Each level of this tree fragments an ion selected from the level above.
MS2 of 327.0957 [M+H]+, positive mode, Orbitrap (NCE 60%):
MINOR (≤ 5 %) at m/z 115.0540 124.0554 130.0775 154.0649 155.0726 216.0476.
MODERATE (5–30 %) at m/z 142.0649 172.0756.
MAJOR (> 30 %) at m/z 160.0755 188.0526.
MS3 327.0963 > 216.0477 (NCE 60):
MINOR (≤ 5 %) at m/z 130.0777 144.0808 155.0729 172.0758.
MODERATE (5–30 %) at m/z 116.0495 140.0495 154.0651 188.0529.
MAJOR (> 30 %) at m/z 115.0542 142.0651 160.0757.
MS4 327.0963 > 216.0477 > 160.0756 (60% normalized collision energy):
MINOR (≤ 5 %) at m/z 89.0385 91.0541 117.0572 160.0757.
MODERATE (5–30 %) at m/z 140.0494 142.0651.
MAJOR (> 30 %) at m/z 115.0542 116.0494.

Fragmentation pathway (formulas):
C18H16FN2OS+ -(C6H6FN)-> C12H10NOS+ -(C2S)-> C10H10NO+
Predicted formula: C18H15FN2OS
Proposed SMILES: Cc1cc(SCC(=O)Nc2ccccc2F)nc2ccccc12
